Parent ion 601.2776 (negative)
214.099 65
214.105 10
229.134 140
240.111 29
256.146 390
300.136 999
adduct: [2M-H]-
formula: C16H19N3O3
fragments: 300.136 C16H18N3O3-; 256.146 C15H18N3O-; 214.099 C12H12N3O-
smiles: Cc1cc(C)cc(C(=O)Nc2cnn(C(C)(C)C(=O)O)c2)c1
instrument: Bruker timsTOF Pro 2
collision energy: 40 eV
ccs: 242.8
